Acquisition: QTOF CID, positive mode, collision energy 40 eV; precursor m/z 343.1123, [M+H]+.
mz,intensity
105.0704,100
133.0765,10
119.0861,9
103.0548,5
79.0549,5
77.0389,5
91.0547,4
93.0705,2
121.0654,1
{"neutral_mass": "342.1038", "formula": "C18H18N2O3S", "rdbe": "11", "groups": "sulfone; benzene ring", "smiles": "c1(-c2noc(CS(=O)(=O)Cc3cccc(C)c3)n2)cccc(C)c1"}
